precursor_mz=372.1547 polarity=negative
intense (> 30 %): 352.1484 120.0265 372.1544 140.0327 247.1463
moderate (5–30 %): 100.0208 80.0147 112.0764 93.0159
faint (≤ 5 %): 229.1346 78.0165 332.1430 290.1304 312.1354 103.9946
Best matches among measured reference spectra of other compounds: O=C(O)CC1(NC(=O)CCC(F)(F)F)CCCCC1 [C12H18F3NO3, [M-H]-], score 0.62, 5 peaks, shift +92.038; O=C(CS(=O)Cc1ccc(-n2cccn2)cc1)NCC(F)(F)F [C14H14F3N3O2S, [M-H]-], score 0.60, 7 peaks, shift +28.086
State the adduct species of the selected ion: [M-H]-
Neutral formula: C17H22F3N3O3
Resolved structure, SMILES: C(F)(F)(F)CNC(=O)CC(=O)NC1CCN(c2ccccc2OC)CC1
Instrument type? Bruker timsTOF Pro 2
Which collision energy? stepped 20/40/60 eV
CCS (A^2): 189.2
